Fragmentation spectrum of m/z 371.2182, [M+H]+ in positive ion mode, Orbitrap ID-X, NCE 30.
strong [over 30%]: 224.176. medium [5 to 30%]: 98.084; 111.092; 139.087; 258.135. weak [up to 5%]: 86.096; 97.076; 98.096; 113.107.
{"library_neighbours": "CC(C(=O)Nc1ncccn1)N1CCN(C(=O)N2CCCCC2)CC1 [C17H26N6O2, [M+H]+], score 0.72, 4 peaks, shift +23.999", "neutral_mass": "370.2117", "formula": "C19H26N6O2", "fragments": "224.176 C12H22N3O+; 139.087 C7H11N2O+; 111.092 C6H11N2+", "rdbe": "10", "smiles": "O=C(CN1CCN(Cc2nc(-c3ccccn3)no2)CC1)N1CCCCC1"}
